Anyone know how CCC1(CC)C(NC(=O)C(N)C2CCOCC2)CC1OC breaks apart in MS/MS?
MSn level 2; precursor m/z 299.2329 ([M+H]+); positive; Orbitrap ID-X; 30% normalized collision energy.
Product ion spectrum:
strong (>30%): 97.0645 [C6H9O+] 109.1009 [C8H13+] 114.0911 [C6H12NO+] 141.1272 [C9H17O+] 158.1539 [C9H20NO+]
medium (5-30%): 67.0539 [C5H7+] 71.0488 [C4H7O+] 99.0801 [C6H11O+] 126.1275 [C8H16N+] 299.2341
weak (<5%): 81.0694 [C6H9+] 138.0661
